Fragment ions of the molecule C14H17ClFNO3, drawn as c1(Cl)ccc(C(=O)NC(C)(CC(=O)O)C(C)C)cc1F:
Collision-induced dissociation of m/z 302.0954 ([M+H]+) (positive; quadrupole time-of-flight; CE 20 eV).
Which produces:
pico m/z 174.0124, int. 999 | pico m/z 111.0810, int. 680 | pico m/z 242.0751, int. 232 | pico m/z 284.0856, int. 173 | pico m/z 129.0915, int. 171 | pico m/z 156.9859, int. 116 | pico m/z 83.0865, int. 109 | pico m/z 69.0710, int. 23 |
pico m/z 302.0956, int. 21 | pico m/z 87.0814, int. 21 | pico m/z 86.0972, int. 20
